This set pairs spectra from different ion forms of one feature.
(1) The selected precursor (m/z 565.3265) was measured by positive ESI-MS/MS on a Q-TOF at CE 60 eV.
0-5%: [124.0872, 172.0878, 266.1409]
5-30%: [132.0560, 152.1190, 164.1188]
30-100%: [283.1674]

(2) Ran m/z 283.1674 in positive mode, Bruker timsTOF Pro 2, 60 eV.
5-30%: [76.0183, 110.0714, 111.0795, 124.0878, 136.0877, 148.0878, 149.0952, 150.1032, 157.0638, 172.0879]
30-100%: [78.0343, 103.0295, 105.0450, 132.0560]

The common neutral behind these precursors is 282.1596 from 565.3265 as [2M+H]+; 282.1601 from 283.1674 as [M+H]+.
- What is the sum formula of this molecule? C15H18N6
- Give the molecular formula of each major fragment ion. from the [M+H]+ precursor, 132.0560 C7H6N3+, 105.0450 C6H5N2+, 103.0295 C6H3N2+, 78.0343 C5H4N+, 76.0183 C5H2N+
- Please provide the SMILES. CCc1nnc2n1CC(CNc1ncccc1C#N)CC2
